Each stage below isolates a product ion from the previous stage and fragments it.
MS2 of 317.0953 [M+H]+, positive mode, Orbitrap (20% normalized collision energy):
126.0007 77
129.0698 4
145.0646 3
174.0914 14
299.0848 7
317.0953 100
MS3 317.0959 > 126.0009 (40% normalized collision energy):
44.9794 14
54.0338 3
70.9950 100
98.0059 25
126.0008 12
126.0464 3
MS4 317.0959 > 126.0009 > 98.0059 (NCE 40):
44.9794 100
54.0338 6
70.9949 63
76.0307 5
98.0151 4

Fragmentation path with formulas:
C16H17N2O3S+ -(C11H13NO2)-> C5H4NOS+ -(CO)-> C4H4NS+
1. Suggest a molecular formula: C16H16N2O3S
2. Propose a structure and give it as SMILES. Cc1ncsc1C(=O)N1CC(C(=O)O)C(c2ccccc2)C1
